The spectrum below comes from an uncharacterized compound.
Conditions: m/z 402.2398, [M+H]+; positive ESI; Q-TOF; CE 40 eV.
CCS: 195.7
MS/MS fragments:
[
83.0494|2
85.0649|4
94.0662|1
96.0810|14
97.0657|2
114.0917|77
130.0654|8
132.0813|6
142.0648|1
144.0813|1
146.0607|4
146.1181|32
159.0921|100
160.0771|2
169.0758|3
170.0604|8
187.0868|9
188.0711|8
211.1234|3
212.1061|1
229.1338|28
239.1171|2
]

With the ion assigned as [M+H]+, the free molecule has mass 402.2398 - 1.0073 = 401.2325.
Within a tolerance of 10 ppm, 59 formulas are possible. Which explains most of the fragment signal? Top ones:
C22H31N3O4 +2.7 ppm, 97%
C16H32N7O3P +5.2 ppm, 90%
C17H29F2N7O2 -6.4 ppm, 87%
Fragments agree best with C22H31N3O4, which has 9 rings plus double bonds and a +2.7 ppm error.
Major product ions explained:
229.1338 C14H17N2O+, loss of C8H15NO3
159.0921 C10H11N2+, loss of C12H21NO4; tryptophan immonium
146.1181 C7H16NO2+, loss of C15H16N2O2
114.0917 C6H12NO+, loss of C16H20N2O3
96.0810 C6H10N+, loss of C16H22N2O4
Putative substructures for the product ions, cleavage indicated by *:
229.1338 *C(Cc1c[nH]c2ccccc12)NC(=O)C(C)C
159.0921 *NC(*)Cc1c[nH]c2ccccc12
146.1181 *N1CCC(CO)(OC)CC1
Record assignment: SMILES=COC1(CO)CCN(C(=O)C(Cc2c[nH]c3ccccc23)NC(=O)C(C)C)CC1; formula=C22H31N3O4
The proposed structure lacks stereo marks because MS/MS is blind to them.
